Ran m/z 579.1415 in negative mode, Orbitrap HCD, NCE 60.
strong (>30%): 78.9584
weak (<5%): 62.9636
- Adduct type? [M-H]-
- Neutral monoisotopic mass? 580.1483
- Give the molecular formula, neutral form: C23H26FN6O9P
- Assigned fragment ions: 78.9584 O3P-
- Present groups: lactam; methoxy; aniline nitrogen; phosphate; benzene ring; pyridine; pyrimidine
- What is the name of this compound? Fostamatinib
- Propose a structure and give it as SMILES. COc1cc(Nc2ncc(F)c(Nc3ccc4c(n3)N(COP(=O)(O)O)C(=O)C(C)(C)O4)n2)cc(OC)c1OC
